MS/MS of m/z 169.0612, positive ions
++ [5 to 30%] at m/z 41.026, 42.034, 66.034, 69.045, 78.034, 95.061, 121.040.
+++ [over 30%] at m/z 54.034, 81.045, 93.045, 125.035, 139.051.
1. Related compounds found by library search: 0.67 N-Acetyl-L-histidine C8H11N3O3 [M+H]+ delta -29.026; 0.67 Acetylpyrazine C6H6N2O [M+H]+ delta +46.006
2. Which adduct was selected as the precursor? [M+H]+
3. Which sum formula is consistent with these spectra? C7H8N2O3
4. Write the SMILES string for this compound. O=C(O)c1cnc2n1CCOC2
5. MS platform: Orbitrap ID-X
6. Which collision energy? NCE 60%
